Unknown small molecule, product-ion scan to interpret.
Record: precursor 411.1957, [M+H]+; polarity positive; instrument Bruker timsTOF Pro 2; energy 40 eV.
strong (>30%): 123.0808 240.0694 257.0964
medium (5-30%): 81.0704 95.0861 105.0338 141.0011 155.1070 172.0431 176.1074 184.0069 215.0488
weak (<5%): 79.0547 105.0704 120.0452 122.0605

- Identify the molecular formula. C20H30N2O5S
- Which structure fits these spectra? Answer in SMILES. COC(=O)CC1(NC(=O)c2ccc(S(=O)(=O)N(C)C(C)C)cc2)CCCCC1
- What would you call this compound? methyl 2-(1-{4-[methyl(propan-2-yl)sulfamoyl]benzamido}cyclohexyl)acetate
